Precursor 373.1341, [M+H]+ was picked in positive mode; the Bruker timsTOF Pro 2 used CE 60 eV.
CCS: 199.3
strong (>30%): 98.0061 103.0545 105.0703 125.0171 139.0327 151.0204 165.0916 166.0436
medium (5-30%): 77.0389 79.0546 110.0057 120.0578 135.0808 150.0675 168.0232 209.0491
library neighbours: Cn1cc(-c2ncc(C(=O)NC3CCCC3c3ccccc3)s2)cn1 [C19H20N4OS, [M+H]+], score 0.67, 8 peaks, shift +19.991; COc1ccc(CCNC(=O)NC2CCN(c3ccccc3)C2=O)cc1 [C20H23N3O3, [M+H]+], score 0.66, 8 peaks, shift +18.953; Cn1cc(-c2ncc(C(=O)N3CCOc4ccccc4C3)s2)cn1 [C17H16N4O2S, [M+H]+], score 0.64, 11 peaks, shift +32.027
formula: C18H20N4O3S
fragments: 209.0491 C8H9N4OS+, 166.0436 C7H8N3S+, 165.0916 C10H13O2+, 139.0327 C6H7N2S+, 125.0171 C5H5N2S+, 105.0703 C8H9+, 103.0545 C8H7+, 79.0546 C6H7+
diagnostic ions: 77.0389 = phenyl
rdbe: 11
groups: amide, methoxy, benzene ring, pyrazole, thiazole
smiles: COc1ccc(C(C)NC(=O)c2cnc(-c3cnn(C)c3)s2)c(OC)c1
